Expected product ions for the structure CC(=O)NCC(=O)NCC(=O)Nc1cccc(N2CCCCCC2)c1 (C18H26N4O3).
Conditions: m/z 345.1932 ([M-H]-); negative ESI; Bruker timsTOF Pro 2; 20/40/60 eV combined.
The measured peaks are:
High | 189.1408 [C12H17N2-] / 246.1593 [C14H20N3O-] / 345.1940 [C18H25N4O3-]
Mid | 83.0260 [C3H3N2O-] / 113.0354 [C4H5N2O2-] / 113.0406 [C9H5-] / 155.0459 [C6H7N2O3-] / 155.0483 / 247.1714 / 303.1874
Low | 98.0245 [C4H4NO2-] / 111.0553 [C5H7N2O-]
Collision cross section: 199.5
